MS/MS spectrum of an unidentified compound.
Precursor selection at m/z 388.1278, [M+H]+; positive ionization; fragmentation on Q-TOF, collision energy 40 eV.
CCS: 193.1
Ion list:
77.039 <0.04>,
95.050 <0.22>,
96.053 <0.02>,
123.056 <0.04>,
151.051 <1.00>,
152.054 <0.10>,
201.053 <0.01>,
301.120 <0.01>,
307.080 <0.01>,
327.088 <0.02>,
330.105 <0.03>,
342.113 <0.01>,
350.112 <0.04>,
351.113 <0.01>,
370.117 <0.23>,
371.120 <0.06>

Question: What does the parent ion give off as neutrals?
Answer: H2O (water) to 370.117
Question: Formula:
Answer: C20H16F3N3O2
Question: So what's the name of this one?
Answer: 5,6-dimethyl-3-oxo-N-[2-(trifluoromethyl)-[1,1'-biphenyl]-4-yl]-2,3-dihydropyridazine-4-carboxamide
Question: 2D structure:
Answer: c1ccccc1-c1ccc(NC(=O)c2c(C)c(C)n[nH]c2=O)cc1C(F)(F)F
